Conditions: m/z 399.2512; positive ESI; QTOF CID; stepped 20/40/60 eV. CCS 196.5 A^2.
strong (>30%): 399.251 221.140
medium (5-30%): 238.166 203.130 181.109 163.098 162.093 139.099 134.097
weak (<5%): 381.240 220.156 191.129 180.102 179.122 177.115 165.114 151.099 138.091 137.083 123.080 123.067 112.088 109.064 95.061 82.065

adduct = [M+H]+
formula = C21H30N6O2
smiles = Cc1cc(CCC(=O)NCC2CC(O)CN2c2cc(N(C)C)ncn2)cc(C)n1
